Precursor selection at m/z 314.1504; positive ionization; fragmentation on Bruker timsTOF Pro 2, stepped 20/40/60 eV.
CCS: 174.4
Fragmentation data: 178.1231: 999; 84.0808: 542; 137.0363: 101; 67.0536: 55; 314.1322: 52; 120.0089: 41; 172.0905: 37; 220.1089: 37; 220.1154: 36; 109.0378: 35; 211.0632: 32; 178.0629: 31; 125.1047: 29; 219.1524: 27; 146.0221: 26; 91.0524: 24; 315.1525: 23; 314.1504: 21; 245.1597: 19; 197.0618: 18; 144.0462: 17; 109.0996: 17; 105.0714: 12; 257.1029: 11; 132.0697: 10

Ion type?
[M+H]+
Which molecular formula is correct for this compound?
C17H19N3O3
Elucidated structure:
NC(=O)c1c[nH]c(C(=O)N2CCC(Oc3ccccc3)CC2)c1
